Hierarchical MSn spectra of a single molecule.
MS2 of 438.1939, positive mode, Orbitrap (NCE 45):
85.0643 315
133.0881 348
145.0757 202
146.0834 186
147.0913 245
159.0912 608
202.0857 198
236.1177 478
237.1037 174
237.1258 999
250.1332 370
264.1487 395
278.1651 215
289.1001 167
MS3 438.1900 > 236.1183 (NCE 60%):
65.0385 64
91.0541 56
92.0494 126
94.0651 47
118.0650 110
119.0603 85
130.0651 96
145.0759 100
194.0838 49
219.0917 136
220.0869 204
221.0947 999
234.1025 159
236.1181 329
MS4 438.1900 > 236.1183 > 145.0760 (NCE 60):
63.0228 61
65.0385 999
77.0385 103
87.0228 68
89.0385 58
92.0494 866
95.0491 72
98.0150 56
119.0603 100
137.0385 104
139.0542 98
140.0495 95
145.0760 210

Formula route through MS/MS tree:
C23H28N5O2S+ -(C8H14N2O2S)-> C15H14N3+ -(C6H5N)-> C9H9N2+
Q: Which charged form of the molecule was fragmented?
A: [M+H]+
Q: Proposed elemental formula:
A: C23H27N5O2S
Q: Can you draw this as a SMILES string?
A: c1ccc(CCc2nc3ccccc3n2CCC)cc1NS(=O)(=O)c1cnn(CC)c1
Q: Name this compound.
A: 1-ETHYL-N-{3-[2-(1-PROPYL-1H-1,3-BENZODIAZOL-2-YL)ETHYL]PHENYL}-1H-PYRAZOLE-4-SULFONAMIDE
